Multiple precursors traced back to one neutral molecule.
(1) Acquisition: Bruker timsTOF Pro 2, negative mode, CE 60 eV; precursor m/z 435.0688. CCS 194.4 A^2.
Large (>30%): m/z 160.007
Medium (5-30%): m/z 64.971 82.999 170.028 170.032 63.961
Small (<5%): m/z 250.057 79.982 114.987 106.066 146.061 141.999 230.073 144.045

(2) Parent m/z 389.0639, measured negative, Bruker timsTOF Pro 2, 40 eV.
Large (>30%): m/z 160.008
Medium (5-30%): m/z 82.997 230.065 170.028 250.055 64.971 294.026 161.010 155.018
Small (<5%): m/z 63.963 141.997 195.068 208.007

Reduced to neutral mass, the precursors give 390.0706 from 435.0688 as [M+HCOO]-, 390.0712 from 389.0639 as [M-H]-.
1. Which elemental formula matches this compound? C18H18N2O4S2
2. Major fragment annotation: from the [M+HCOO]- precursor, 170.028 C7H8NO2S-; 160.007 C5H6NO3S-; 79.982 H2NO2S-; 64.971 HO2S-; 63.961 O2S-
3. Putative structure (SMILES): O=S(=O)(NCc1ccco1)c1ccc(C)c(C(=O)NCc2cccs2)c1
